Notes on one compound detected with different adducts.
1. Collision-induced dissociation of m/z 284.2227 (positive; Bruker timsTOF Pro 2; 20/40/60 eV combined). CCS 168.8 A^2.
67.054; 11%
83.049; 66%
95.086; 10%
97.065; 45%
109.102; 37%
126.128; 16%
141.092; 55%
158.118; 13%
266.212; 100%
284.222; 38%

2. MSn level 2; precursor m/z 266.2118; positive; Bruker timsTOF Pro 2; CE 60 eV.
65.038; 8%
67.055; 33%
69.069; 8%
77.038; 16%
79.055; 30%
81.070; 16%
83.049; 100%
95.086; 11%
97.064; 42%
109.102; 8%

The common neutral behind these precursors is 283.2154 from 284.2227 as [M+H]+, 283.2151 from 266.2118 as [M+H-H2O]+.
1. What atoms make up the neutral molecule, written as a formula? C16H29NO3
2. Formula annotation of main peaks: from the [M+H]+ precursor, 266.212 C16H28NO2+; 141.092 C8H13O2+; 109.102 C8H13+; 97.065 C6H9O+; 83.049 C5H7O+
3. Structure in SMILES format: CC(C(=O)NCC1(C)CCCCC1O)C1CCOCC1
